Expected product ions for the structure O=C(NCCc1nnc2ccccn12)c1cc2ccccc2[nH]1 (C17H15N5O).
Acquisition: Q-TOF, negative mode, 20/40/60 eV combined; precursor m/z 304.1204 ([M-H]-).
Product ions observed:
WEAK (0-5%) | 91.030, 141.046 [C9H5N2-]
MEDIUM (5-30%) | 116.051 [C8H6N-], 132.057 [C7H6N3-], 304.121 [C17H14N5O-]
STRONG (30-100%) | 159.057 [C9H7N2O-]
